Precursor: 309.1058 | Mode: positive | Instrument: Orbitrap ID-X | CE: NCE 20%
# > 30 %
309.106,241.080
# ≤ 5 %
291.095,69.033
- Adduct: [M+H]+
- So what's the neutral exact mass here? 308.0983
- Best-fit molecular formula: C18H16N2OS
- Product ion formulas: 241.080 C14H13N2S+
- Enter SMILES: O=C(Nc1ncc(Cc2cccc3ccccc23)s1)C1CC1
